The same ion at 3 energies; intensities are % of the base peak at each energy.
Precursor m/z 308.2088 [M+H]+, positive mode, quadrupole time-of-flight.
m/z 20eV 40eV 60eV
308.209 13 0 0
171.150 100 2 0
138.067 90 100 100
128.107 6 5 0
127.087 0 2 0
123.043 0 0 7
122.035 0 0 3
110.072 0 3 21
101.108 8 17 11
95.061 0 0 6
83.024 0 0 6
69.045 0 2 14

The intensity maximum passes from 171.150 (C9H19N2O+) at low energy to 138.067 (C6H8N3O+) at high energy.
FRAGMENTS	171.150 C9H19N2O+; 138.067 C6H8N3O+; 110.072 C5H8N3+; 101.108 C5H13N2+; 69.045 C3H5N2+
FORMULA	C15H25N5O2
NAME	4-butanoyl-N-(1,3-dimethyl-1H-pyrazol-5-yl)-1,4-diazepane-1-carboxamide
SMILES	CCCC(=O)N1CCCN(C(=O)Nc2cc(C)nn2C)CC1
